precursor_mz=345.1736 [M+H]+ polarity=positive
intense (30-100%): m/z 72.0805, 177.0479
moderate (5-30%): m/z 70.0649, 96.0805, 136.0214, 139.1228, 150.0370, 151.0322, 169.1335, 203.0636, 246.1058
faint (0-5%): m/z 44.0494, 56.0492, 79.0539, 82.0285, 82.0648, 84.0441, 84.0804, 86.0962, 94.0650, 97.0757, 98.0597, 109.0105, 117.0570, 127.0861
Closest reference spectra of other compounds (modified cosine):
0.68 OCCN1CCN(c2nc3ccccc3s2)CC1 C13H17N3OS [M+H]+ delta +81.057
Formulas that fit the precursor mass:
C18H24N4OS (-2.2 ppm), C19H25N2O2P (+2.8 ppm), C14H26F2O7 (+4.8 ppm); 26 CHNOPSFCl formulas within 5 ppm
So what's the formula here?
C18H24N4OS
Top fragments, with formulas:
246.1058 C13H16N3S+; 203.0636 C11H11N2S+; 177.0479 C9H9N2S+; 151.0322 C7H7N2S+; 136.0214 C7H6NS+; 96.0805 C6H10N+; 72.0805 C4H10N+; 70.0649 C4H8N+
Can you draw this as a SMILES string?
CC(C)N1CCC(N2CCN(c3nc4ccccc4s3)CC2)C1=O
Instrument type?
Orbitrap ID-X
Energy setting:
NCE 60%
